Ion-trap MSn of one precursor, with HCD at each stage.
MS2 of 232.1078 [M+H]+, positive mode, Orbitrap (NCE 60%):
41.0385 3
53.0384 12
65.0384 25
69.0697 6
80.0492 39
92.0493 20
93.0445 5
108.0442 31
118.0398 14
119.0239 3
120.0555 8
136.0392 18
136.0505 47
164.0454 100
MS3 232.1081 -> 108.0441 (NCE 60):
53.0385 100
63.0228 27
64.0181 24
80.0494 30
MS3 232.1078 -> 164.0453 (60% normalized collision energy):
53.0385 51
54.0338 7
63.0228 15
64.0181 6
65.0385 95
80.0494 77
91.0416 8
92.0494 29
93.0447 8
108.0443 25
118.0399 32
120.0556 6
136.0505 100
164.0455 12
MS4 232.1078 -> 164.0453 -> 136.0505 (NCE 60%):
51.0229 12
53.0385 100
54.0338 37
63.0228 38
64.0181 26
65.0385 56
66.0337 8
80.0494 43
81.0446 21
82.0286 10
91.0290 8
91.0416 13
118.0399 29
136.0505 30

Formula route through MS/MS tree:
C12H14N3O2+ -(C5H8)-> C7H6N3O2+ -(CO)-> C6H6N3O+
FORMULA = C12H13N3O2
SMILES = O=C(O)c1cnc2c(cnn2C2CCCC2)c1
